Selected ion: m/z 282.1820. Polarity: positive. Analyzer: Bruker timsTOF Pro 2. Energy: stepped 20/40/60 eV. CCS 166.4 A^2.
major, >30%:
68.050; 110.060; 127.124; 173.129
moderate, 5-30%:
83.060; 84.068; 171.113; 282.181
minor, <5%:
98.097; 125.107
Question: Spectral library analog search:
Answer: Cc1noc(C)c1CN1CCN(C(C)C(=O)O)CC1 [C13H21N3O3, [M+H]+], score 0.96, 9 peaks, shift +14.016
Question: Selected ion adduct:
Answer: [M+H]+
Question: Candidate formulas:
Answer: C14H23N3O3 (+2.8 ppm), C9H24ClN7O (+5.8 ppm), C14H23F4N (-6.9 ppm); 11 CHNOPSFCl formulas within 10 ppm
Question: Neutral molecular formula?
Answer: C14H23N3O3
Question: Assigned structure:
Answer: CCC(C(=O)O)N1CCN(Cc2c(C)noc2C)CC1
